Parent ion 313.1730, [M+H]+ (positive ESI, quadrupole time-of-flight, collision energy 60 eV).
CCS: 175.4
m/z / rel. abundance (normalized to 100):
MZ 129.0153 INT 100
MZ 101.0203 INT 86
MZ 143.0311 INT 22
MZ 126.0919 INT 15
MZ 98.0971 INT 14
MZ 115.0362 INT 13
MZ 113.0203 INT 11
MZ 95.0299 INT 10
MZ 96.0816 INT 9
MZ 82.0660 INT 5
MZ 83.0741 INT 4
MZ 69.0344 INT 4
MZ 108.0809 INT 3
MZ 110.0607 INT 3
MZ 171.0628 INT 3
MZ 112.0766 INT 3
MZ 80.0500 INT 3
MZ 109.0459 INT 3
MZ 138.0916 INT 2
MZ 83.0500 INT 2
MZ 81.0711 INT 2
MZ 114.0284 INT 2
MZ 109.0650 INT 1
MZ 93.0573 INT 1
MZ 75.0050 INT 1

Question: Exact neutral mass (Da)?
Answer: 312.1649
Question: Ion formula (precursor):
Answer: C16H23F2N2O2+
Question: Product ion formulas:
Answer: 143.0311 C7H5F2O+; 129.0153 C6H3F2O+; 126.0919 C7H12NO+; 115.0362 C6H5F2+; 113.0203 C6H3F2+; 101.0203 C5H3F2+; 98.0971 C6H12N+; 96.0816 C6H10N+
Question: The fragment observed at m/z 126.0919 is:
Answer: C7H12NO+
Question: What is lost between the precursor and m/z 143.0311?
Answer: C9H18N2O
Question: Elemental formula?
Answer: C16H22F2N2O2
Question: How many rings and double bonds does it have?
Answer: 6
Question: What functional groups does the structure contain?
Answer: amide, tertiary amine, benzene ring, pyrrolidine, aryl fluoride
Question: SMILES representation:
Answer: CC(COc1ccc(F)cc1F)NC(=O)C1CCN(C)C1C
Question: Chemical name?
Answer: N-[1-(2,4-difluorophenoxy)propan-2-yl]-1,2-dimethylpyrrolidine-3-carboxamide
